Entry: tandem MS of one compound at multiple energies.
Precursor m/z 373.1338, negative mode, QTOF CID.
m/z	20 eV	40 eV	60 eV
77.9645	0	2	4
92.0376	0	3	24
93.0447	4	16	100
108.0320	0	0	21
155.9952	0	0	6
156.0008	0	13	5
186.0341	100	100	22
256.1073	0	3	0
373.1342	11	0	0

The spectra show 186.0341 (C6H8N3O2S-) as the strongest signal at low energy, with 93.0447 (C5H5N2-) taking its place at high energy.
- Which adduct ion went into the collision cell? [M-H]-
- Peak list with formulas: 186.0341 C6H8N3O2S-, 156.0008 C5H4N2O2S-, 93.0447 C5H5N2-, 92.0376 C5H4N2-
- Formula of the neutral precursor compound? C18H22N4O3S
- Identify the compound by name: 1-[5-(methylsulfamoyl)pyridin-2-yl]-3-(1-phenylcyclopentyl)urea
- SMILES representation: CNS(=O)(=O)c1ccc(NC(=O)NC2(c3ccccc3)CCCC2)nc1
